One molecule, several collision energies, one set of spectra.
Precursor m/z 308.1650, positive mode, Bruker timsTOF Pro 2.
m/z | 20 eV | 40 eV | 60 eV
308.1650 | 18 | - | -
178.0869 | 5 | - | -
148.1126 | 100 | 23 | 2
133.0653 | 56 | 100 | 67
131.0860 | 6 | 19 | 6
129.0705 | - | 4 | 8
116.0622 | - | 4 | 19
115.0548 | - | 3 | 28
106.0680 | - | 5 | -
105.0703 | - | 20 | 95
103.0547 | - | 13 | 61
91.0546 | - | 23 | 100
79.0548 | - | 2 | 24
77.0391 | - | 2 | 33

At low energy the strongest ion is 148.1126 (C10H14N+), but at high energy 91.0546 (C7H7+) outgrows it.
Question: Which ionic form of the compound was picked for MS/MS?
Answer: [M+H]+
Question: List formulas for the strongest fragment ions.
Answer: 148.1126 C10H14N+, 133.0653 C9H9O+, 131.0860 C10H11+, 116.0622 C9H8+, 115.0548 C9H7+, 105.0703 C8H9+, 103.0547 C8H7+, 91.0546 C7H7+
Question: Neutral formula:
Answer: C20H21NO2
Question: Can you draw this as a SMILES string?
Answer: O=C(NCC1(c2ccccc2)CC1)C1CCc2cccc(O)c21
